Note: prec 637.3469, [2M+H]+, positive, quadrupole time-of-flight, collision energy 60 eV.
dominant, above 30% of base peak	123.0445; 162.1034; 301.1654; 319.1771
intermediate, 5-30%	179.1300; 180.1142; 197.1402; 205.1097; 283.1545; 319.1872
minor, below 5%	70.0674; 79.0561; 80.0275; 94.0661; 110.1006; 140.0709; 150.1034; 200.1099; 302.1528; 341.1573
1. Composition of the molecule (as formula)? C16H22N4O3
2. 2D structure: CCc1occc1C(=O)NCC1CC(c2nncn2C)CC1O
